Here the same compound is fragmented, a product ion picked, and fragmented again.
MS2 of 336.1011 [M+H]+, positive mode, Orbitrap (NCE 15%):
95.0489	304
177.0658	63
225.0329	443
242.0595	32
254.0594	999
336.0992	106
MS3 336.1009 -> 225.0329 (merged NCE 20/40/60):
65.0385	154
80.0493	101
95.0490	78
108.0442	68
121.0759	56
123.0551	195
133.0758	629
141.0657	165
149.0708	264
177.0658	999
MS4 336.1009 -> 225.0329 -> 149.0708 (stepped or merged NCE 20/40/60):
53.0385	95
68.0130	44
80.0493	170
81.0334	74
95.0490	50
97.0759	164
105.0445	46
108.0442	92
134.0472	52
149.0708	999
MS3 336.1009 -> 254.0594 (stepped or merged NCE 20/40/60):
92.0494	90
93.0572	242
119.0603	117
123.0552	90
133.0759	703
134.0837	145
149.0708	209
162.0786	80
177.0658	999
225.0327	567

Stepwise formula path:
C15H18N3O4S+ -(C6H9NO)-> C9H9N2O3S+ -(CO2S)-> C8H9N2O+
C15H18N3O4S+ -(C5H6O)-> C10H12N3O3S+
Question: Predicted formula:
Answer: C15H17N3O4S
Question: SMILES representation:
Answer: Cc1ccc(CNS(=O)(=O)c2ccc(-c3n[nH]c(C)c3C)o2)o1
Question: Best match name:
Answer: 5-(3,4-DIMETHYL-1H-PYRAZOL-5-YL)-N-[(5-METHYLFURAN-2-YL)METHYL]FURAN-2-SULFONAMIDE
